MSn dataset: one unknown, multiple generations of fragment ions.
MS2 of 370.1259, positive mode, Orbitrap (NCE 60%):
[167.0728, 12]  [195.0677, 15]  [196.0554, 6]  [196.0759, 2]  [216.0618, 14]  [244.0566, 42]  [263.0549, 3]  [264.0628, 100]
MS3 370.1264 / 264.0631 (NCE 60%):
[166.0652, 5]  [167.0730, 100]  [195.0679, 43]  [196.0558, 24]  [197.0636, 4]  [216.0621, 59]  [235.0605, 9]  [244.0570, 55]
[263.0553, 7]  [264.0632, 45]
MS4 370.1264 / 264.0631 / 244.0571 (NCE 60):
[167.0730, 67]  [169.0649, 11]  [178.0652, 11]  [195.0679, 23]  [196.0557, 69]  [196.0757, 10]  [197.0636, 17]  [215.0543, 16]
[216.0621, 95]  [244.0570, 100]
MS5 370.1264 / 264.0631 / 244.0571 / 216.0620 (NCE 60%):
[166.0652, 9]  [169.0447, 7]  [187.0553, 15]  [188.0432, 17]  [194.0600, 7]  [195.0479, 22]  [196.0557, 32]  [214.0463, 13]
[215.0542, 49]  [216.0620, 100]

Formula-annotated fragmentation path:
C18H19F3NO4+, minus C4H10O3 gives C14H9F3NO+, minus FH gives C14H8F2NO+, minus CO gives C13H8F2N+
How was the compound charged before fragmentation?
[M+H]+
State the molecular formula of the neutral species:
C18H18F3NO4
Assign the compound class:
Benzene and substituted derivatives / Benzoic acids and derivatives
What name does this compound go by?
Etofenamate
Proposed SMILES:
O=C(OCCOCCO)c1ccccc1Nc1cccc(C(F)(F)F)c1
